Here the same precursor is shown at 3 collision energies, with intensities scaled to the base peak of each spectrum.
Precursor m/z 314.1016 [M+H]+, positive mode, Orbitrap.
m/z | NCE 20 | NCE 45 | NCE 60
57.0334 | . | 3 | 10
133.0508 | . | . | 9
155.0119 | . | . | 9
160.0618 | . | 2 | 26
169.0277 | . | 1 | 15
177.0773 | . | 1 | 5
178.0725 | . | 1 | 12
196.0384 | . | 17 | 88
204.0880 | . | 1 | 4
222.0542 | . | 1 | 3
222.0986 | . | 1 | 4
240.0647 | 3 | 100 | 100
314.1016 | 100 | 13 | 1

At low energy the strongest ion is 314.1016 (C12H17ClN5O3+), but at high energy 240.0647 (C9H11ClN5O+) outgrows it.
- Identify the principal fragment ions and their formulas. 240.0647 C9H11ClN5O+, 196.0384 C7H7ClN5+, 178.0725 C7H8N5O+, 169.0277 C6H6ClN4+, 160.0618 C7H6N5+
- Anyone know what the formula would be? C12H16ClN5O3
- Translate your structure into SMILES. OCC(O)Cn1cnc(Cl)c2nc(N3CCOCC3)nc1-2
